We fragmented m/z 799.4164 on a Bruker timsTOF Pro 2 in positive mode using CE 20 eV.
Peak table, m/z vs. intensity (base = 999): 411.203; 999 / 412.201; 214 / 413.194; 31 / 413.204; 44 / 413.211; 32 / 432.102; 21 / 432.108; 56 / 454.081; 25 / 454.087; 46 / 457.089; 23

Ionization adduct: [2M+Na]+. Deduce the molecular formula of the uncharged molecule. C17H32N4O4S. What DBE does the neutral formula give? 4.
